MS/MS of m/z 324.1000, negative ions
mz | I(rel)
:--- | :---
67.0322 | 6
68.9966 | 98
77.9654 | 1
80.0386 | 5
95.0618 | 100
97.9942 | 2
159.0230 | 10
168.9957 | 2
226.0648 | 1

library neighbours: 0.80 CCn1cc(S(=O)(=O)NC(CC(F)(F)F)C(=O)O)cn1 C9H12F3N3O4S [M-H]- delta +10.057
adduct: [M-H]-
candidate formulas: C12H18F3N3O2S (+0.3 ppm), C10H20F4NO4P (+2.1 ppm), C12H21FNO6P (-5.5 ppm), C17H16ClN5 (-6.6 ppm), C22H15NO2 (-9.2 ppm); 56 CHNOPSFCl formulas within 10 ppm
formula: C12H18F3N3O2S
precursor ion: C12H17F3N3O2S-
fragments: 159.0230 C5H7N2O2S-, 95.0618 C5H7N2-, 68.9966 CF3-
smiles: CCn1cc(S(=O)(=O)NC(C2CCCC2)C(F)(F)F)cn1
instrument: Bruker timsTOF Pro 2
collision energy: 60 eV
ccs: 168.2
